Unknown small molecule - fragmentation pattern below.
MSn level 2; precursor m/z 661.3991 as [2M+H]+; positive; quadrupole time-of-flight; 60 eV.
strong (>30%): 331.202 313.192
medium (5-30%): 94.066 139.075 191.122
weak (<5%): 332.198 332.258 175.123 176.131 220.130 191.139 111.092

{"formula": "C19H26N2O3", "smiles": "O=C(N1CCC(O)(Cc2ccncc2)CC1)C12CCCC1OCC2"}
